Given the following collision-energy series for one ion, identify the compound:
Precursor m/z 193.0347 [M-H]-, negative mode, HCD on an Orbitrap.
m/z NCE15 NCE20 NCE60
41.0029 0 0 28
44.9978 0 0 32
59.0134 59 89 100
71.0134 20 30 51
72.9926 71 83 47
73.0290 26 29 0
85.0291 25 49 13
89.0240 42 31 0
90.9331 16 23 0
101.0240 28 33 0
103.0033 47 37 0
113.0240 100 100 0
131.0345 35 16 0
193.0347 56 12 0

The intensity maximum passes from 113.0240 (C5H5O3-) at low energy to 59.0134 (C2H3O2-) at high energy.
Fragments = 131.0345 C5H7O4-; 113.0240 C5H5O3-; 103.0033 C3H3O4-; 101.0240 C4H5O3-; 89.0240 C3H5O3-; 85.0291 C4H5O2-; 73.0290 C3H5O2-; 72.9926 C2HO3-
Formula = C6H10O7
Class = Organooxygen compounds / Carbohydrates and carbohydrate conjugates
Smiles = C(=O)(O)C1OC(O)C(O)C(O)C1O
Name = D-GlcA
Reported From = Solanum lycopersicum, Eremurus turkestanicus, Eremurus roseolus, Eremurus luteus and 1 more
